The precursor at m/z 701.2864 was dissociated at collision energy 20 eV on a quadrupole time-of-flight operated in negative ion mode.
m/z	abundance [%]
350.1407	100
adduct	[2M-H]-
formula	C21H21NO4
fragments	350.1407 C21H20NO4-
rdbe	12
